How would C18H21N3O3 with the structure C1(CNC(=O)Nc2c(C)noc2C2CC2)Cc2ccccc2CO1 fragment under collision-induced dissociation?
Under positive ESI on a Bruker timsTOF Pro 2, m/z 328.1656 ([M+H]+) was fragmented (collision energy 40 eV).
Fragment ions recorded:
**+++ 30-100%** 98.0610 [C5H8NO+] / 105.0707 [C8H9+] / 117.0707 [C9H9+] / 119.0864 [C9H11+] / 129.0709 [C10H9+] / 146.0973 [C10H12N+]
**++ 5-30%** 70.0665 [C4H8N+] / 80.0506 [C5H6N+] / 91.0553 [C7H7+] / 111.0559 [C5H7N2O+] / 112.0760 / 115.0551 [C9H7+] / 127.0547 [C10H7+] / 128.0639 [C10H8+] / 131.0738 [C9H9N+] / 139.0872 [C7H11N2O+] / 144.0813 [C10H10N+] / 147.0812 [C10H11O+] / 164.1075 [C10H14NO+]
**+ 0-5%** 94.0661 [C6H8N+]
Ion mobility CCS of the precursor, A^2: 181.7
